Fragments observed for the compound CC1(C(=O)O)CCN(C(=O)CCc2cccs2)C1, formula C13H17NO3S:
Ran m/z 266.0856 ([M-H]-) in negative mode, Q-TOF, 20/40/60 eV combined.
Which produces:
82.030:15 82.997:5 111.028:23 120.045:2 128.072:100 150.093:26 154.033:9 222.096:42 266.086:76
CCS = 166.6
